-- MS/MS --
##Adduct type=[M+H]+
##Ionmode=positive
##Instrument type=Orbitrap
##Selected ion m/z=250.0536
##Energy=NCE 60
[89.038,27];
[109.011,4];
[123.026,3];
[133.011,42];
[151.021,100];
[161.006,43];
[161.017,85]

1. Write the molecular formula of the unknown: C12H11NO3S
2. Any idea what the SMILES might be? C(=O)(O)C(C)NC(=O)c1ccc2sccc2c1
